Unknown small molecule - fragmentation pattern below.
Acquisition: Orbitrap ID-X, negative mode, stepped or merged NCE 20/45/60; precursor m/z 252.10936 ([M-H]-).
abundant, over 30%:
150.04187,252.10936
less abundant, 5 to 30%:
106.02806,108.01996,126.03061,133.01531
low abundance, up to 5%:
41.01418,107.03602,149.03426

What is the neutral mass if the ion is [M-H]-? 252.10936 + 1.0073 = 253.1166 Da.
Mass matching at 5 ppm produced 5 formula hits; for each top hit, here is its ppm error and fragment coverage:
C10H23NO2S2 -1.5 ppm, 0%
C9H19NO7 +1.9 ppm, 0%
C8H17F2N5S -2.5 ppm, 3%
C10H15N5O3 -3.4 ppm, 100%
C10H18ClF2N3 +3.6 ppm, 3%
Annotation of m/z 150.04187 as C5H4N5O- requires C10H15N5O3; C8H17F2N5S cannot supply it.
Given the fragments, C10H15N5O3 is the most plausible formula (-3.4 ppm; RDBE 6).
Fragment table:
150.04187 C5H4N5O-, loss of C5H10O2
149.03426 C5H3N5O-, loss of C5H11O2
133.01531 C5HN4O-, loss of C5H13NO2
107.03602 C4H3N4-, loss of C6H11NO3
106.02806 C4H2N4-, loss of C6H12NO3
Portions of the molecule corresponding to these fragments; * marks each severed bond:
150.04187 *n1cnc2c(=O)nc(N)[nH]c21
149.03426 *n1cnc2c(=O)nc(N)[nH]c21
133.01531 *c1nc(=O)c2ncn(*)c2[nH]1
Class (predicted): Organoheterocyclic compounds / Imidazopyrimidines
The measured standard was Omaciclovir (C10H15N5O3), SMILES Nc1nc(=O)c2ncn(CC(CO)CCO)c2[nH]1.
